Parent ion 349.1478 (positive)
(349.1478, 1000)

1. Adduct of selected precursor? [M+H]+
2. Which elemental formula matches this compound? C20H20N4S
3. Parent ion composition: C20H21N4S+
4. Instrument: Orbitrap ID-X
5. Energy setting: NCE 20
